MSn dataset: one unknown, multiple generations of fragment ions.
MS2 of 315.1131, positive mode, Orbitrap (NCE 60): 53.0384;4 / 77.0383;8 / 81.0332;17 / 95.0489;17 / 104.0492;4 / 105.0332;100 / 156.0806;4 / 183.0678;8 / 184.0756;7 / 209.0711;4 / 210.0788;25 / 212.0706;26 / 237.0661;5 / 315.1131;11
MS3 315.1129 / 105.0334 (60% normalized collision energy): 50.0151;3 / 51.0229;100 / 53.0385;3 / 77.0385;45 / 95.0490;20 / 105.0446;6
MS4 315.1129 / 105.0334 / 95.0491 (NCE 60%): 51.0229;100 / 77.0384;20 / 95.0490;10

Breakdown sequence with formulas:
C20H15N2O2+, minus C13H10N2O gives C7H5O+
Ion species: [M+H]+. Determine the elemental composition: C20H14N2O2. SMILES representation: O=C(Nc1ccc2nc(-c3ccccc3)oc2c1)c1ccccc1.
